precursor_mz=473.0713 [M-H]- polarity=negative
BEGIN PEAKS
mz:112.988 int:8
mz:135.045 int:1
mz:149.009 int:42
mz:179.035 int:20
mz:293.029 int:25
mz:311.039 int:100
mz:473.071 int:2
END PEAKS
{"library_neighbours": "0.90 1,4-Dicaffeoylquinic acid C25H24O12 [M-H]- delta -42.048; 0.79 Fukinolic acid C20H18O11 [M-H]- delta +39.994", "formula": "C22H18O12", "name": "Chicoric acid", "smiles": "O=C(C=Cc1ccc(O)c(O)c1)OC(C(=O)O)C(OC(=O)C=Cc1ccc(O)c(O)c1)C(=O)O", "reported_from": "Echinacea purpurea, Echinacea pallida, Echinacea angustifolia, Cichorium intybus, among others", "instrument": "Orbitrap ID-X", "collision_energy": "NCE 15"}
